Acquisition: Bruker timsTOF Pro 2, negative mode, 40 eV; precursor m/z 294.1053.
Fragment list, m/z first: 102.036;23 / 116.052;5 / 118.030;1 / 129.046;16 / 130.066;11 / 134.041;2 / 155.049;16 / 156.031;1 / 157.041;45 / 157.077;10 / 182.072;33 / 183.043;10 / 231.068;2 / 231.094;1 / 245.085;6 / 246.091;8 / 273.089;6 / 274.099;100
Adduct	[M-H]-
Neutral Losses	FH (hydrogen fluoride) to 274.099
Formula	C17H14FN3O
Smiles	Cc1ccc(-c2cc(C(=O)Nc3ccccc3F)[nH]n2)cc1
